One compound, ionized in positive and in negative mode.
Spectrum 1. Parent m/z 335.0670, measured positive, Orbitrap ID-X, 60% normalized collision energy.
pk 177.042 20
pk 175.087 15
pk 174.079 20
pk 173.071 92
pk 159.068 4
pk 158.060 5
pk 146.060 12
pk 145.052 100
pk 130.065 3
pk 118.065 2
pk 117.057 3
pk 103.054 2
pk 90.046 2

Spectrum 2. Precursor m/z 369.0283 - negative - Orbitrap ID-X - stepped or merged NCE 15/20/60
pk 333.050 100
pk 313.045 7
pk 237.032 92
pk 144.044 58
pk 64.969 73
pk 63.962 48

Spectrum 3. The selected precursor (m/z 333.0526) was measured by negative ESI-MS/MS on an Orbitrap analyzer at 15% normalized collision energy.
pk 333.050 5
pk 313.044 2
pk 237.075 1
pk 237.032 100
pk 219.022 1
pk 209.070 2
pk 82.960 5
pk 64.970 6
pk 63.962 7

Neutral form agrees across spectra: 334.0597 from 335.0670 as [M+H]+, 334.0589 from 369.0283 as [M+Cl]-, 334.0599 from 333.0526 as [M-H]-.
Based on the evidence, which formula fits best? C13H13F3N2O3S. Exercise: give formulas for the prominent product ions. from the [M+Cl]- precursor, 333.050 C13H12F3N2O3S-, 313.045 C13H11F2N2O3S-, 144.044 C9H6NO-, 64.969 HO2S-, 63.962 O2S-. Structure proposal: O=S(=O)(CCC(F)(F)F)NCc1cncc(-c2ccco2)c1.
